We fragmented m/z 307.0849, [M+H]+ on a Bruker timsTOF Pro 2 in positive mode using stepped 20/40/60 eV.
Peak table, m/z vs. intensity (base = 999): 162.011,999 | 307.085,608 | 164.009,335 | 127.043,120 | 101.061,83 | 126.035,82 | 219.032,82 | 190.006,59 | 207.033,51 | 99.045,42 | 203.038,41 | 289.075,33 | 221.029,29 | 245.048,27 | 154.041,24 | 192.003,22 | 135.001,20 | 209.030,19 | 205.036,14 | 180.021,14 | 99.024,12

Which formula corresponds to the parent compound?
C15H15ClN2O3
Substructures:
amide, benzene ring, pyridine, aryl chloride
Predicted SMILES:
O=C(NCC1COCCO1)c1ccc2ccc(Cl)cc2n1
